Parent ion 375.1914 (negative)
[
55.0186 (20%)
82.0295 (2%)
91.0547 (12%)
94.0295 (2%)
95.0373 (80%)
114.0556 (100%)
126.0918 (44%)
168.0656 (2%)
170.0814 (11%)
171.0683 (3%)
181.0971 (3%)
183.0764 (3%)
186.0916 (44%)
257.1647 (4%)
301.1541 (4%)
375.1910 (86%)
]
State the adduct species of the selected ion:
[M-H]-
Which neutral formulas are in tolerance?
C15H28F4N2O4 (+0.4 ppm), C20H31ClF2O2 (+1.6 ppm), C18H30F2N2O2S (-2.5 ppm), C20H28N2O5 (-3.0 ppm), C19H34FO2PS (-3.8 ppm); 32 CHNOPSFCl formulas within 5 ppm
Molecular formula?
C20H28N2O5
Fragmentation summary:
186.0916 C12H12NO-, 126.0918 C7H12NO-, 114.0556 C5H8NO2-, 95.0373 C5H5NO-, 55.0186 C3H3O-
Which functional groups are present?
carboxylic acid, ester, amide, secondary amine, benzene ring, pyrrolidine
Candidate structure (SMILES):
CCOC(=O)C(CCc1ccccc1)NC(C)C(=O)N1CCCC1C(=O)O
Molecule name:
enalapril
MS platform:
Orbitrap ID-X, MSn scans merged into one pseudo-MS2
Energy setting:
NCE 20/30/40/60 merged
